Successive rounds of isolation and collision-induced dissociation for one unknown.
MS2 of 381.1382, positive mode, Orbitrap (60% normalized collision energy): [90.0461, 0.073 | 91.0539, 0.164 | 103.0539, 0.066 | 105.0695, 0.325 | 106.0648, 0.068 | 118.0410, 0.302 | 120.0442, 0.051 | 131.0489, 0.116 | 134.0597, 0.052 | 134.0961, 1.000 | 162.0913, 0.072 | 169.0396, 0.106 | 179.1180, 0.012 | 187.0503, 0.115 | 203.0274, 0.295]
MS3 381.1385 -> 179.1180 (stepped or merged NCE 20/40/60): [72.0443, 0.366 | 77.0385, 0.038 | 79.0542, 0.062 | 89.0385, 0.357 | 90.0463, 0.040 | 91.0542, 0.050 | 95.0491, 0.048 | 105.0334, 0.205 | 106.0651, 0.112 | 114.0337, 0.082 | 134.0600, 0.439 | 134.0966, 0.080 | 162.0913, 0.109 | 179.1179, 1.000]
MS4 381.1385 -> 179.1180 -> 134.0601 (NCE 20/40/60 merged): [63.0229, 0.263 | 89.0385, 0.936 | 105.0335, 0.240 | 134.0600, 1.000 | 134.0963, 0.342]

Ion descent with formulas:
C20H21N4O2S+ -(C10H6N2OS)-> C10H15N2O+ -(C2H7N)-> C8H8NO+
ADDUCT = [M+H]+
FORMULA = C20H20N4O2S
SMILES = CN(C)C(=O)c1ccc(CNC(=O)c2ncsc2Nc2ccccc2)cc1
